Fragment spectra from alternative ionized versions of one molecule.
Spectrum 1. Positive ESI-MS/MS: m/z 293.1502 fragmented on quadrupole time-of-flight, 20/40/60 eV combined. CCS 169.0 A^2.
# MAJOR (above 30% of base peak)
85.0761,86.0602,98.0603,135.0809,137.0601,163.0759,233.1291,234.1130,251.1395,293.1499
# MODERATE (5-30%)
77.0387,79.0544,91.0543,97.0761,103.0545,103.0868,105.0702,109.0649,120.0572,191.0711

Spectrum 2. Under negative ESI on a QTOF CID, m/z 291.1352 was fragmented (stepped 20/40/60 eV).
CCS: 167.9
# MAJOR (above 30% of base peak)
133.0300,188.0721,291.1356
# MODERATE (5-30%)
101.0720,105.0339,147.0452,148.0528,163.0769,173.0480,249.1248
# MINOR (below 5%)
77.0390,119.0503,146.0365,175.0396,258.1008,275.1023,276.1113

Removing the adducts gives 292.1429 from 293.1502 as [M+H]+; 292.1425 from 291.1352 as [M-H]-.
Question: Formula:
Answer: C15H20N2O4
Question: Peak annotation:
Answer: from the [M+H]+ precursor, 234.1130 C13H16NO3+; 163.0759 C10H11O2+; 137.0601 C8H9O2+; 98.0603 C5H8NO+; 86.0602 C4H8NO+
Question: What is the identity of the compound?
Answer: N-{2-[(7-methoxy-3,4-dihydro-2H-1-benzopyran-3-yl)formamido]ethyl}acetamide
Question: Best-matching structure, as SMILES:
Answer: COc1ccc2c(c1)OCC(C(=O)NCCNC(C)=O)C2
